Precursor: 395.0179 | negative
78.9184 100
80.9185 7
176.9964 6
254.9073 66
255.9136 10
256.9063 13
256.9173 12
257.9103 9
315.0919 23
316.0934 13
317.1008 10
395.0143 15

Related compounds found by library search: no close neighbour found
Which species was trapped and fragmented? [M-H]-
Molecular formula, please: C17H18BrClN2O2
What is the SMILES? CC1CCCN(C(=O)c2c[nH]c3c(Cl)cc(Br)cc3c2=O)CC1
MS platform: Bruker timsTOF Pro 2
Energy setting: 60 eV
Collision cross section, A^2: 184.3
